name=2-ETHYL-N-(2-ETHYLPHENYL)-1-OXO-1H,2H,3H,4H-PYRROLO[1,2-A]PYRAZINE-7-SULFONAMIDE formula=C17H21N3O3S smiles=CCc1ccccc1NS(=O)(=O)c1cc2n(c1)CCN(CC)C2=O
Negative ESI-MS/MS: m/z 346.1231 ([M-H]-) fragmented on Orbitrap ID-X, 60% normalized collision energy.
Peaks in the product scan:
30-100%: 163.087 [C9H11N2O-] | 5-30%: 227.049 [C9H11N2O3S-] / 66.034 [C4H4N-] | 0-5%: 135.056 [C7H7N2O-]
